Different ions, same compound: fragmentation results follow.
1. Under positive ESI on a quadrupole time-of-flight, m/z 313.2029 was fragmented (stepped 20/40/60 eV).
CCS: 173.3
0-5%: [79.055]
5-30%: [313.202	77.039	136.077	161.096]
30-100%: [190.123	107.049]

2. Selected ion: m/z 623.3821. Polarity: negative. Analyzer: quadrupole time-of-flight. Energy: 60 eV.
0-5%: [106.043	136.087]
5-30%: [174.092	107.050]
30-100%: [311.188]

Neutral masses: 312.1956 from 313.2029 as [M+H]+; 312.1947 from 623.3821 as [2M-H]-.
Candidate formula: C18H24N4O
Fragment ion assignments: from the [M+H]+ precursor, 190.123 C12H16NO+, 161.096 C11H13O+, 136.077 C8H10NO+, 107.049 C7H7O+, 77.039 C6H5+
What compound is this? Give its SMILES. C1(c2nnc(CN(Cc3cccc(O)c3)CC3CC3)n2C)CC1
